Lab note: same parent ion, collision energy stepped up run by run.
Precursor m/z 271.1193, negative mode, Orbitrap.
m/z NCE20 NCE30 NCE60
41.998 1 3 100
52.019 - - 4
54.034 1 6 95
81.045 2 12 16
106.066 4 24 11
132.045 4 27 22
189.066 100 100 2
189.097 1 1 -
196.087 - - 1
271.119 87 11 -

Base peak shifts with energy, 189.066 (C10H9N2O2-) first, then 41.998 (CNO-) at the top of the ramp.
Question: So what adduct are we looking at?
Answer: [M-H]-
Question: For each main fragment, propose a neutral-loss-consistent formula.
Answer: 189.066 C10H9N2O2-; 132.045 C8H6NO-; 106.066 C7H8N-; 81.045 C4H5N2-; 41.998 CNO-
Question: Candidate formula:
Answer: C14H16N4O2
Question: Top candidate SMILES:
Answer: CNC(=O)c1ccc(C)c(NC(=O)c2ccnn2C)c1
